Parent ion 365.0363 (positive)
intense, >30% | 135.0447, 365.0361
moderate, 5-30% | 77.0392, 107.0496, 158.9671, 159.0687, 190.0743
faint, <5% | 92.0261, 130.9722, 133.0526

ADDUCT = [M+H]+
CANDIDATE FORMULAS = C12H16Cl2F2O6 (-0.5 ppm), C16H13ClN2O4S (+1.6 ppm), C14H10ClFN6OS (-5.3 ppm), C15H10FN2O6P (+8.2 ppm), C14H12F3O6P (-9.2 ppm); 168 CHNOPSFCl formulas within 10 ppm
FORMULA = C16H13ClN2O4S
PRECURSOR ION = C16H14ClN2O4S+
GROUPS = sulfone; methoxy; benzene ring; aryl chloride
SMILES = COc1ccc(-c2nc(CS(=O)(=O)c3cccc(Cl)c3)no2)cc1
INSTRUMENT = Bruker timsTOF Pro 2
COLLISION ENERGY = stepped 20/40/60 eV
CCS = 181.9
